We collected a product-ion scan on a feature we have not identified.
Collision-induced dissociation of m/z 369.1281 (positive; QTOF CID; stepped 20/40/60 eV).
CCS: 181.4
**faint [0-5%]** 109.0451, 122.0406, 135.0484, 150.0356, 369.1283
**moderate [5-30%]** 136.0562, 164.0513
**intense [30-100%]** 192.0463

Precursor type [M+H]+; M(neutral) = 369.1281 - 1.0073 = 368.1208 Da.
10 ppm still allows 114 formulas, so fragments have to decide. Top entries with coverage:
C15H15F3N6O2 -0.1 ppm, 100%
C17H21FN2O4S +0.6 ppm, 100%
C20H18ClFN4 +1.1 ppm, 100%
Fragment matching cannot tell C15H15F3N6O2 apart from C17H21FN2O4S; the correct formula is C17H21FN2O4S (+0.6 ppm, RDBE 8).
Proposed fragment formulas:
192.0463 C10H7FNO2+, loss of C7H15NO2S
164.0513 C9H7FNO+, loss of C8H15NO3S
150.0356 C8H5FNO+, loss of C9H17NO3S
136.0562 C8H7FN+, loss of C9H15NO4S
Assign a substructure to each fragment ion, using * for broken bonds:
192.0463 *C(=O)c1cc2c(cc1F)NC(=O)CC2
164.0513 *c1cc2c(cc1F)NC(=O)CC2
What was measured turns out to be CC(CS(C)(=O)=O)N(C(=O)c1cc2c(cc1F)NC(=O)CC2)C1CC1, i.e. C17H21FN2O4S.
